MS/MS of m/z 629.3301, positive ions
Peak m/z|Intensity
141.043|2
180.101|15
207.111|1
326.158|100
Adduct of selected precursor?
[2M+Na]+
Anyone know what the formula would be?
C15H21N5O2
Can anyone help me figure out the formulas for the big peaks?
326.158 C15H21N5NaO2+
Note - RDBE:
8
Structure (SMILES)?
COC(=O)C(NCc1nnnn1-c1ccccc1)C(C)(C)C
MS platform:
Bruker timsTOF Pro 2
CE:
40 eV
CCS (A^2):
246.5
